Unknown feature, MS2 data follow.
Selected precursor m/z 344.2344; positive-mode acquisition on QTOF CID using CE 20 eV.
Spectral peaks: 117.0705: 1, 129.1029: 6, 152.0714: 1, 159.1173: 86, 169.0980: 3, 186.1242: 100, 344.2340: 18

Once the [M+H]+ adduct is accounted for, M = 344.2344 - 1.0073 = 343.2271 Da.
19 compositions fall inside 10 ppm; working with C20H29N3O2 (+3.3 ppm; RDBE 8).
How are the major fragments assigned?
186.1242 C8H16N3O2+, loss of C12H14
159.1173 C12H15+, loss of C8H15N3O2
129.1029 C6H13N2O+, loss of C14H17NO
Fragment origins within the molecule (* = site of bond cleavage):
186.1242 *NCC(=O)N1CCCC(C(N)=O)C1
159.1173 *C(C)c1ccc2c(c1)CCCC2
129.1029 *N1CCCC(C(N)=O)C1
Structure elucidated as CC(NCC(=O)N1CCCC(C(N)=O)C1)c1ccc2c(c1)CCCC2; its formula is C20H29N3O2.
